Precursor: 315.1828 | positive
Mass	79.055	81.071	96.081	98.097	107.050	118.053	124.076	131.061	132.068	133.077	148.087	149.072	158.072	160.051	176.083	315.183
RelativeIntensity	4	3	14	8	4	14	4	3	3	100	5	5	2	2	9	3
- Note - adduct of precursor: [M+H]+
- Formulas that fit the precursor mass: C17H22N4O2 (+4.0 ppm), C12H28FN2O4P (-4.9 ppm), C17H30OS2 (+5.5 ppm); 26 CHNOPSFCl formulas within 10 ppm
- What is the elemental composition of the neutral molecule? C17H22N4O2
- Precursor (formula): C17H23N4O2+
- Determine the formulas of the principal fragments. 176.083 C9H10N3O+, 149.072 C8H9N2O+, 133.077 C8H9N2+, 98.097 C6H12N+, 96.081 C6H10N+
- Structural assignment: CCc1cnccc1-c1noc(C(NC(C)=O)C2CCCC2)n1
- Which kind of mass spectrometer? Bruker timsTOF Pro 2
- Energy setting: 40 eV
- CCS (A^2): 185.5
